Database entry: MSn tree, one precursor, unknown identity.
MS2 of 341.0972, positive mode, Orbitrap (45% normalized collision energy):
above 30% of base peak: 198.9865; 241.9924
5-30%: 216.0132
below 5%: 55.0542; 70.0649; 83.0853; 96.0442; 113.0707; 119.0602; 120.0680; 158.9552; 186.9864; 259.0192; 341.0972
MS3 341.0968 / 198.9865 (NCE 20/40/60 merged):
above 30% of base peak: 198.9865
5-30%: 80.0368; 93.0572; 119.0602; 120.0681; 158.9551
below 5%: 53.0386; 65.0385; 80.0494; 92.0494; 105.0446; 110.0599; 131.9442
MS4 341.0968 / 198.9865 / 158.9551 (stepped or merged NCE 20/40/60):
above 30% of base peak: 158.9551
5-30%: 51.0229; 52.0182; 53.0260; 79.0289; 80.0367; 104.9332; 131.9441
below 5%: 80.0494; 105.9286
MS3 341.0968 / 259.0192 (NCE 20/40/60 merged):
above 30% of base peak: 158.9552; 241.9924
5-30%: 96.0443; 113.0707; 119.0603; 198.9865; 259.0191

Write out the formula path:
C14H22BrN4O+, minus C7H14N2O gives C7H8BrN2+, minus C3H4 gives C4H4BrN2+
C14H22BrN4O+, minus C6H10 gives C8H12BrN4O+
Give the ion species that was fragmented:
[M+H]+
Predicted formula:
C14H21BrN4O
Annotation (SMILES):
O=C(NC1CCCCC1)N1CC(Cn2cc(Br)cn2)C1
